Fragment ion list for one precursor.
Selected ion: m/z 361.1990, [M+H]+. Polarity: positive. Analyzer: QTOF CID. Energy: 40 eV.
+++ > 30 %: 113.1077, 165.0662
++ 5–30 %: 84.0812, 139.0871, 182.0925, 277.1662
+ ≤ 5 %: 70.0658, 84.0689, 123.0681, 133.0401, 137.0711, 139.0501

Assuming [M+H]+, what neutral mass results? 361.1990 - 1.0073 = 360.1917 Da.
Of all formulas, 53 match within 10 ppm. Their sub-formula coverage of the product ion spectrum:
C14H25FN6O4 -1.1 ppm, 95%
C17H24N6O3 +2.0 ppm, 100%
C15H29N4O4P -2.6 ppm, 95%
C12H25ClN10O +4.4 ppm, 98%
C11H25N10O2P +4.9 ppm, 100%
Coverage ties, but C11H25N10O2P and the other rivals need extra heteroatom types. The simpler C17H24N6O3 is right (+2.0 ppm; RDBE 9).
Major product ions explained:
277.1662 C14H21N4O2+, loss of C3H4N2O
165.0662 C8H9N2O2+, loss of C9H16N4O
139.0871 C7H11N2O+, loss of C10H14N4O2
113.1077 C6H13N2+, loss of C11H12N4O3
84.0812 C5H10N+, loss of C12H15N5O3
Top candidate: N-[(2-methoxypyridin-4-yl)methyl]-4-[1-(3-methyl-1,2,4-oxadiazol-5-yl)ethyl]piperazine-1-carboxamide, C17H24N6O3, SMILES COc1cc(CNC(=O)N2CCN(C(C)c3nc(C)no3)CC2)ccn1
